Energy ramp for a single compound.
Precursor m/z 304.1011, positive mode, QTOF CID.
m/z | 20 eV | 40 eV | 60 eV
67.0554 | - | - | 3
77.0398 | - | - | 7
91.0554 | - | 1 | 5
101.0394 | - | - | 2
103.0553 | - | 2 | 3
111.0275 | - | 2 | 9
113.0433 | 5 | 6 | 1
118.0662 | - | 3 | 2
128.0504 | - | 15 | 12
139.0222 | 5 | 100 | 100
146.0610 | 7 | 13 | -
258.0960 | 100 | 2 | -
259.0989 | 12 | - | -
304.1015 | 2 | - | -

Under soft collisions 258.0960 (C15H16NOS+) leads; under hard collisions 139.0222 (C7H7OS+) leads.
Adduct	[M+H]+
Formula	C16H17NO3S
Name	2-[3-(4,5-dimethylthiophene-2-amido)phenyl]propanoic acid
Smiles	c1c(C(=O)Nc2cccc(C(C)C(=O)O)c2)sc(C)c1C
